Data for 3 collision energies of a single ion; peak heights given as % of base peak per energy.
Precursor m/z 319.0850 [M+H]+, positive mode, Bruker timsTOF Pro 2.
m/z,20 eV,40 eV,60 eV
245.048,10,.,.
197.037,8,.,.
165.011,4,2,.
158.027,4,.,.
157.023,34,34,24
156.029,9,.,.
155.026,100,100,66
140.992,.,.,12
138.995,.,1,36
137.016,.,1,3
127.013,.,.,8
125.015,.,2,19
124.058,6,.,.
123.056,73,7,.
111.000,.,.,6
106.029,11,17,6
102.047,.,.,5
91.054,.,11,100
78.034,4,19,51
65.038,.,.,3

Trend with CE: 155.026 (C8H8ClO+) dominant early, 91.054 (C7H7+) dominant late.
Fragments	245.048 C13H10ClN2O+, 155.026 C8H8ClO+, 125.015 C7H6Cl+, 123.056 C6H7N2O+, 106.029 C6H4NO+, 91.054 C7H7+, 78.034 C5H4N+
Formula	C16H15ClN2O3
Smiles	COC(=O)CC(NC(=O)c1ccccn1)c1ccc(Cl)cc1
